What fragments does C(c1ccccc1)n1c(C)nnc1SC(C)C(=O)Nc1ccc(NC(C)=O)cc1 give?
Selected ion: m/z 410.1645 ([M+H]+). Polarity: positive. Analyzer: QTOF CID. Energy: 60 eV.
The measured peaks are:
     Mass    height       ion
   65.039     0.030
   91.054     1.000     C7H7+
  108.069     0.029   C6H8N2+
  118.066     0.041    C8H8N+
  135.092     0.120  C8H11N2+
  142.044     0.067  C5H8N3S+
  163.087     0.039 C9H11N2O+
CCS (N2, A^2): 204.7
